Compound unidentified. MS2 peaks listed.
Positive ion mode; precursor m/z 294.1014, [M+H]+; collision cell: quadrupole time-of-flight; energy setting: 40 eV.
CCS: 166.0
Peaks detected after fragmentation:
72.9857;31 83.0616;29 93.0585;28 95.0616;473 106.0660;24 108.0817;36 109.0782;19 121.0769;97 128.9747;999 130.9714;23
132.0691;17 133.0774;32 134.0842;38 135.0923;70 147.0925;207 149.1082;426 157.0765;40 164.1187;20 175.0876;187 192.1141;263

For [M+H]+ the neutral molecule weighs 294.1014 - 1.0073 = 293.0941.
Taking C14H16ClN3O2 from the 37 candidates at 10 ppm (+3.5 ppm error, RDBE 8).
Fragment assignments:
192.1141 C10H14N3O+, loss of C4H3ClO
149.1082 C9H13N2+, loss of C5H4ClNO2
147.0925 C9H11N2+, loss of C5H6ClNO2
135.0923 C8H11N2+, loss of C6H6ClNO2
134.0842 C8H10N2+, loss of C6H7ClNO2
128.9747 C5H2ClO2+, loss of C9H15N3
121.0769 C7H9N2+, loss of C7H8ClNO2
108.0817 C7H10N+, loss of C7H7ClN2O2
95.0616 C5H7N2+, loss of C9H10ClNO2
Structural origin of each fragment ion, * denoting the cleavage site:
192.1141 *C(=O)N1CCCC(c2cc(C)[nH]n2)C1
149.1082 *CCCC(C*)c1cc(C)[nH]n1
147.0925 *CCCC(C*)c1cc(C)[nH]n1
128.9747 *C(=O)c1ccc(Cl)o1
Verdict: 1-(5-chlorofuran-2-carbonyl)-3-(5-methyl-1H-pyrazol-3-yl)piperidine, formula C14H16ClN3O2, SMILES Cc1cc(C2CCCN(C(=O)c3ccc(Cl)o3)C2)n[nH]1.
